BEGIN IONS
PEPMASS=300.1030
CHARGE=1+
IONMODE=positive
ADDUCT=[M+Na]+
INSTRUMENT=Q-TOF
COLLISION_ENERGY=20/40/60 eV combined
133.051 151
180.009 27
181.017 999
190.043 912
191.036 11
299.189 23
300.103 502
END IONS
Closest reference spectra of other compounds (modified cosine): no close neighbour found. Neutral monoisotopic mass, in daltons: 277.1136. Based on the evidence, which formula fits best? C15H19NO2S. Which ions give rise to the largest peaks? 190.043 C9H11NaOS+; 181.017 C6H8NNaO2S+; 133.051 C6H8NNaO+. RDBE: 7. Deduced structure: c1(CS(=O)Cc2nc(C)c(C)o2)cc(C)ccc1C.
